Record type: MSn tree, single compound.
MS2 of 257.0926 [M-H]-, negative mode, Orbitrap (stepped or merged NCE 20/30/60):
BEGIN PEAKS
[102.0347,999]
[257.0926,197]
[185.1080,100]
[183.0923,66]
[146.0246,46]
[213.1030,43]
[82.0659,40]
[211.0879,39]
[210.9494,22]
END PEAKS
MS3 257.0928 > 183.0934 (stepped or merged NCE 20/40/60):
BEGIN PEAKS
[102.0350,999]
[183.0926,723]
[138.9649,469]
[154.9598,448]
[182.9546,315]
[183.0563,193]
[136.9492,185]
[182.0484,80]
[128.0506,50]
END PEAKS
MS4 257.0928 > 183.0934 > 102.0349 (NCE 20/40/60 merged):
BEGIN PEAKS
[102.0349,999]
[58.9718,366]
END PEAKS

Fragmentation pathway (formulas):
C14H13N2O3- -(C2H2O3)-> C12H11N2- -(C5H7N)-> C7H4N-
{"formula": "C14H14N2O3", "smiles": "N#Cc1ccc(C(=O)N2CCCCC2C(=O)O)cc1"}
